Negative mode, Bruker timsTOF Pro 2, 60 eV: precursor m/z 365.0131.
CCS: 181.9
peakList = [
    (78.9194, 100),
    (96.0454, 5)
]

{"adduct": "[M-H]-", "formula": "C15H15BrN2O4", "diagnostic_ions": "78.9194 = bromide", "smiles": "Cc1nc(C)c(C(=O)N(CC(=O)O)Cc2cccc(Br)c2)o1"}
